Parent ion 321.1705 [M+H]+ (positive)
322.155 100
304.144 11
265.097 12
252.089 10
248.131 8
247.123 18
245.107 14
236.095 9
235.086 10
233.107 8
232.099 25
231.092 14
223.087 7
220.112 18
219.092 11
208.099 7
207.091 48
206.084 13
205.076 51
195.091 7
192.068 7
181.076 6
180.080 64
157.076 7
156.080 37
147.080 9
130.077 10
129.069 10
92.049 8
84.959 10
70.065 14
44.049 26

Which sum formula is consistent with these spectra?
C19H20N4O
Precursor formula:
C19H21N4O+
What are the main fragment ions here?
247.123 C17H15N2+; 232.099 C16H12N2+; 207.091 C14H11N2+; 205.076 C14H9N2+; 44.049 C2H6N+
From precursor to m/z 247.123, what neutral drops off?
C2H6N2O
Common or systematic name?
Niraparib
What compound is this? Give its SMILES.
NC(=O)c1cccc2cn(-c3ccc(C4CCCNC4)cc3)nc12
Instrument:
Orbitrap ID-X
Energy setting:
60% (normalized)
